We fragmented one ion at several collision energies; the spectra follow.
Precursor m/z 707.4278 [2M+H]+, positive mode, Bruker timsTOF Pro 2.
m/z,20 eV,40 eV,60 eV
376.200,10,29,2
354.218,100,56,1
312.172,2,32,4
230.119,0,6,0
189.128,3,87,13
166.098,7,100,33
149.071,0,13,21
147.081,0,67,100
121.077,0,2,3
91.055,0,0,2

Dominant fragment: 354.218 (C21H28N3O2+) at low energy, 147.081 (C10H11O+) at high energy.
{"fragments": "354.218 C21H28N3O2+; 312.172 C18H22N3O2+; 189.128 C13H17O+; 166.098 C8H12N3O+; 149.071 C8H9N2O+; 147.081 C10H11O+", "formula": "C21H27N3O2", "smiles": "CC(C)Oc1ccc2c(c1)C(NC(=O)C1CC1c1cnn(C)c1)CCC2"}
